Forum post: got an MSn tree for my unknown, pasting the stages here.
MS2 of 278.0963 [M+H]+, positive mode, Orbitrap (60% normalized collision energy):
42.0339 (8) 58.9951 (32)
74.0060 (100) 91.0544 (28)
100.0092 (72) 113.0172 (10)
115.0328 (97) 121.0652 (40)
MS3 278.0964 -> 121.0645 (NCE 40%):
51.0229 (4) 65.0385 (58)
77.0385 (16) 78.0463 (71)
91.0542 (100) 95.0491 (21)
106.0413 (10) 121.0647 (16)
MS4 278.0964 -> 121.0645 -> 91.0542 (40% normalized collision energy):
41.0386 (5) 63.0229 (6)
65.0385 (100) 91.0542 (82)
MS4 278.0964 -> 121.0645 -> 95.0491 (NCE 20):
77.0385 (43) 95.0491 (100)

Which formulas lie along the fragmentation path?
C13H16N3O2S+ -(C5H7N3OS)-> C8H9O+ -(CH2O)-> C7H7+
C13H16N3O2S+ -(C5H7N3OS)-> C8H9O+ -(C2H2)-> C6H7O+
Question: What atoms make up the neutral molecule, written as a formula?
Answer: C13H15N3O2S
Question: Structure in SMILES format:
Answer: CNc1ncc(C(=O)NCc2cccc(OC)c2)s1
